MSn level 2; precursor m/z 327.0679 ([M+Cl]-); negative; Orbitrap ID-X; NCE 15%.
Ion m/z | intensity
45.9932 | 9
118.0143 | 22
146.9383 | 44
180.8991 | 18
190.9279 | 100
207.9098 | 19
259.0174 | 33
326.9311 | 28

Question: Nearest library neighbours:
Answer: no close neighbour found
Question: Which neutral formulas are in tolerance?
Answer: C10H20ClF3N2S (-1.0 ppm), C15H17ClN2O2 (+2.2 ppm), C13H16N4O2S (-3.1 ppm), C11H10F2N8 (-3.9 ppm), C13H13FN4O3 (+4.6 ppm); 19 CHNOPSFCl formulas within 5 ppm
Question: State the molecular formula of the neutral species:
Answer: C15H17ClN2O2
Question: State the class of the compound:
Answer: Benzenoids / Phenol ethers
Question: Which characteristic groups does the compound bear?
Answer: ketone; benzene ring; imidazole; aryl chloride
Question: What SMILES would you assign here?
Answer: n1(C(Oc2ccc(Cl)cc2)C(=O)C(C)(C)C)ccnc1
Question: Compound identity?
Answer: Climbazole
